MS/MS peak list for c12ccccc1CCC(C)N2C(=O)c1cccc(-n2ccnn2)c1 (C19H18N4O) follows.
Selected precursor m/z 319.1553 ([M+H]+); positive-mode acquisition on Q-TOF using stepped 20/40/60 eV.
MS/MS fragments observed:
strong (>30%): 144.0450 [C9H6NO+] 291.1498 116.0500 [C8H6N+] 319.1560 [C19H19N4O+] 132.0449 [C8H6NO+]
medium (5-30%): 89.0392 [C7H5+] 180.0814 [C13H10N+] 75.0238 [C6H3+]
